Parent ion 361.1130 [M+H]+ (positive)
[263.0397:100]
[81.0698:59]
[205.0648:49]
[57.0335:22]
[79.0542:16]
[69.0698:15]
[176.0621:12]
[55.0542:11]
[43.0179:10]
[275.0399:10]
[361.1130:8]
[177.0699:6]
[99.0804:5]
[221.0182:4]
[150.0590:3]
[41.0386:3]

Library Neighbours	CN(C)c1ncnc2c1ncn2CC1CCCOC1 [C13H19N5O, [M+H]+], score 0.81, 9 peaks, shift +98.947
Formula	C17H17FN4O2S
Fragments	263.0397 C11H8FN4OS+; 81.0698 C6H9+; 57.0335 C3H5O+
Smiles	O=c1c2nnc(SCC3CCCOC3)n2ccn1-c1ccc(F)cc1
Instrument	Orbitrap ID-X
Collision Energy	45% (normalized)
